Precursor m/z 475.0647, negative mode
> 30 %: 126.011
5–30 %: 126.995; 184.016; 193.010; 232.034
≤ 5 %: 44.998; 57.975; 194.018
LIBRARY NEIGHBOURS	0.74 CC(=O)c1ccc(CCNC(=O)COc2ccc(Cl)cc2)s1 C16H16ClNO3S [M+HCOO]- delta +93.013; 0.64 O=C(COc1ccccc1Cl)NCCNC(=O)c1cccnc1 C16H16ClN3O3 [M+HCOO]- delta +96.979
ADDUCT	[M+HCOO]-
FORMULA	C20H16ClFN4O2S
SMILES	O=C(COc1ccc(Cl)cc1)NCCc1csc2nc(-c3ccc(F)cc3)nn12
INSTRUMENT	Orbitrap ID-X
COLLISION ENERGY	NCE 60
